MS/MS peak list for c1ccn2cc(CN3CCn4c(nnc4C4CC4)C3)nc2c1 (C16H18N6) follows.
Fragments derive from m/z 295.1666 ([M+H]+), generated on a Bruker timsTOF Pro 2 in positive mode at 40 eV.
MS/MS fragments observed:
strong (>30%): 131.0611 164.1063
medium (5-30%): 105.0452 133.0761 163.0986 149.0828
weak (<5%): 145.0765 78.0342 136.0866 122.0717 136.0740 135.0671
Ion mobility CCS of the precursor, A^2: 163.2
